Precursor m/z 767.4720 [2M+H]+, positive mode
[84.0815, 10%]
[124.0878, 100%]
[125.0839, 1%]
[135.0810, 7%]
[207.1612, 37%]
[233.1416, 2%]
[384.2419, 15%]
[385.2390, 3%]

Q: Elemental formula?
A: C21H29N5O2
Q: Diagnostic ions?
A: 84.0815 = tetrahydropyridinium (piperidine type)
Q: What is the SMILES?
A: COc1cc(C)ccc1CNC(=O)N1CCCCC1c1nnc2n1CCCC2
Q: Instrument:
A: Bruker timsTOF Pro 2
Q: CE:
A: 60 eV
Q: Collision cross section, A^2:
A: 273.4
